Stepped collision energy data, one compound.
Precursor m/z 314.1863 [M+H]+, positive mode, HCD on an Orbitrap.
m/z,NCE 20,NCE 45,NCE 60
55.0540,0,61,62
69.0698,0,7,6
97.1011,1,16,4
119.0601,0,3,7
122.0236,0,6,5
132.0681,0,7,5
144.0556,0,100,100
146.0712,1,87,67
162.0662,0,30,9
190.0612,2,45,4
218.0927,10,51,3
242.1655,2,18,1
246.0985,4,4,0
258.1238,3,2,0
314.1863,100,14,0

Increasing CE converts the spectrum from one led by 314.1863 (C18H24N3O2+) to one led by 144.0556 (C8H6N3+).
Q: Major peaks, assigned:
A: 242.1655 C15H20N3+; 218.0927 C11H12N3O2+; 190.0612 C9H8N3O2+; 162.0662 C8H8N3O+; 146.0712 C8H8N3+; 144.0556 C8H6N3+; 97.1011 C7H13+; 55.0540 C4H7+
Q: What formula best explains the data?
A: C18H23N3O2
Q: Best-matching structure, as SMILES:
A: CCOC(=O)c1nc2ccccc2nc1NC1CCC(C)CC1
